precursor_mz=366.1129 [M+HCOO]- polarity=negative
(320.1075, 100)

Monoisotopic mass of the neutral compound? 321.1147. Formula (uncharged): C15H19N3O3S. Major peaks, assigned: 320.1075 C15H18N3O3S-. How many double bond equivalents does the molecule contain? 8. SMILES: O=S(C)(=O)N1CCCC(NC(=O)c2cc3ccccc3[nH]2)C1. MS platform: Orbitrap ID-X. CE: 15% (normalized).
